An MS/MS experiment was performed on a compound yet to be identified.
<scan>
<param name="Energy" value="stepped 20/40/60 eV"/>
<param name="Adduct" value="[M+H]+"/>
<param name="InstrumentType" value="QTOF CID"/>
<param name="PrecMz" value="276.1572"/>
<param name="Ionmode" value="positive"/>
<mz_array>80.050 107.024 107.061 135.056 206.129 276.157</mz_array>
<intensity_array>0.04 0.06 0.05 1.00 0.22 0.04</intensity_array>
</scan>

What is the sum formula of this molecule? C12H17N7O. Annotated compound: N-[1-(1H-1,2,3,4-tetrazol-5-yl)butyl]-5H,6H,7H-pyrrolo[1,2-a]imidazole-2-carboxamide. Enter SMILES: n12cc(C(=O)NC(CCC)c3nnn[nH]3)nc1CCC2.
